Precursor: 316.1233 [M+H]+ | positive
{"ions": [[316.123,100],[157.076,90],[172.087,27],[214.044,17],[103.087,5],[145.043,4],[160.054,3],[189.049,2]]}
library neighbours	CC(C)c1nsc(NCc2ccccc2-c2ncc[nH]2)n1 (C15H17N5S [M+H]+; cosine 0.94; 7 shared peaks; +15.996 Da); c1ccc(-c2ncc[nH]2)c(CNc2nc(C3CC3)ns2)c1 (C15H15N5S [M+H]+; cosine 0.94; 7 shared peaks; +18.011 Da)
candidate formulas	C15H17N5OS (+2.0 ppm), C14H19ClFN3O2 (+3.3 ppm), C11H17N5O6 (-5.9 ppm), C17H15F2N3O (-7.3 ppm), C13H27Cl2NOS (-9.6 ppm); 43 CHNOPSFCl formulas within 10 ppm
formula	C15H17N5OS
fragments	214.044 C11H8N3S+; 172.087 C10H10N3+; 157.076 C10H9N2+; 145.043 C5H9N2OS+
rdbe	10
smiles	COCCc1nsc(NCc2ccccc2-c2ncc[nH]2)n1
name	N-{[2-(1H-imidazol-2-yl)phenyl]methyl}-3-(2-methoxyethyl)-1,2,4-thiadiazol-5-amine
instrument	Bruker timsTOF Pro 2
collision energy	20 eV
ccs	170.3
